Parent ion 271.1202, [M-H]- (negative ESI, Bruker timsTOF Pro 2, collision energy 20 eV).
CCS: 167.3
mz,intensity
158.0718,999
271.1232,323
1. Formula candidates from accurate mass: C14H16N4O2 (+0.6 ppm), C14H24OS2 (+2.3 ppm), C13H20O6 (+5.5 ppm), C8H18F2N4O4 (-7.8 ppm), C12H15F3N4 (+9.5 ppm); 21 CHNOPSFCl formulas within 10 ppm
2. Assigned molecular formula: C14H16N4O2
3. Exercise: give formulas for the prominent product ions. 158.0718 C9H8N3-
4. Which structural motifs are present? amide, alcohol, pyridine, pyrazole
5. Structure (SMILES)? Cn1cc(C(=O)NC2CCC2O)c(-c2cccnc2)n1
